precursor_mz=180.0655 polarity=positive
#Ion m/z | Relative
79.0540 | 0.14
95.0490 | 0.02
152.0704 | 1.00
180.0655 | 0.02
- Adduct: [M+H]+
- Which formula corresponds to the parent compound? C9H9NO3
- In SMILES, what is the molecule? O=C(O)c1cc2c(cn1)OCCC2
- Instrument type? Orbitrap ID-X
- CE: 45% (normalized)
